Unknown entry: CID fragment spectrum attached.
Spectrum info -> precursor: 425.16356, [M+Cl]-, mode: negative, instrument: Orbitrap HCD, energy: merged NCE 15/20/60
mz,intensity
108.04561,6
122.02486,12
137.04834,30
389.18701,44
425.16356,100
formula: C24H26N2O3
groups: amide; benzene ring; pyridine
smiles: Cc1ccc(COc2cn(CC(=O)NCCc3ccccc3)c(C)cc2=O)cc1
